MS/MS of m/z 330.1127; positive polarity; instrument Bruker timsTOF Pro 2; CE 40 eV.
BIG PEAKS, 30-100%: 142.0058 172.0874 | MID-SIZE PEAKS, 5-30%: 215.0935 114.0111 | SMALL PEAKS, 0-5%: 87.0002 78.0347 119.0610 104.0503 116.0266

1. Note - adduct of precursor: [M+H]+
2. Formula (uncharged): C16H16ClN5O
3. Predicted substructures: amide, benzene ring, aryl chloride
4. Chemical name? 4-chloro-1-methyl-N-[2-(3-phenyl-1H-1,2,4-triazol-5-yl)ethyl]-1H-pyrrole-2-carboxamide
5. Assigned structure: Cn1cc(Cl)cc1C(=O)NCCc1nc(-c2ccccc2)n[nH]1
